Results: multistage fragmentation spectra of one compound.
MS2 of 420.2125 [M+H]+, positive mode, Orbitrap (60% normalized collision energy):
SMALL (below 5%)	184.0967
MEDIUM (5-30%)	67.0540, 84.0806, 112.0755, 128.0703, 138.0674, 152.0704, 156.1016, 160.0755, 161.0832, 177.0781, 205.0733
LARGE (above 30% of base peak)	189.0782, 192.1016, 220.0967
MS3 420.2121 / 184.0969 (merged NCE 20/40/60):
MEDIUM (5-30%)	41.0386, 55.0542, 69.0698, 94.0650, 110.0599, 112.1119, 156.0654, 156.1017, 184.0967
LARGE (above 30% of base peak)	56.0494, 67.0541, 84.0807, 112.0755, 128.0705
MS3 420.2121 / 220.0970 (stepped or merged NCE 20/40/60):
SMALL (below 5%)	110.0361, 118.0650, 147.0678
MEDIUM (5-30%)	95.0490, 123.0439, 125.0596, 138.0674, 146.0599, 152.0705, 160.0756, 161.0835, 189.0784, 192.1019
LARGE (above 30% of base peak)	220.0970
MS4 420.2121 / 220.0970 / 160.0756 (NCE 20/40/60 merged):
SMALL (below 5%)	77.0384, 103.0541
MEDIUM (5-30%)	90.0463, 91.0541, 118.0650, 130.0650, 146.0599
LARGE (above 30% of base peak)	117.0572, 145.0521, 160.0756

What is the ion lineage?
C21H30N3O6+, minus C12H16N2O3 gives C9H14NO3+
C21H30N3O6+, minus C9H16N2O3 gives C12H14NO3+, minus C2H4O2 gives C10H10NO+
1. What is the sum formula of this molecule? C21H29N3O6
2. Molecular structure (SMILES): CCOC(=O)C1CCN(C(=O)NC2CC(=O)N(c3ccc(OC)c(OC)c3)C2)CC1
